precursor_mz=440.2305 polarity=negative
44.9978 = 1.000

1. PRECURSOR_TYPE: [M+HCOO]-
2. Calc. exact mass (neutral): 395.2321
3. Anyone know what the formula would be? C22H29N5O2
4. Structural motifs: amide; lactam; tertiary amine; benzene ring; pyridine; piperazine
5. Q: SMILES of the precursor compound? CN(C)CCN1CC(C(=O)N2CCN(c3ccnc4ccccc34)CC2)CC1=O
6. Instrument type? Orbitrap ID-X
7. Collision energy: merged NCE 15/20/60
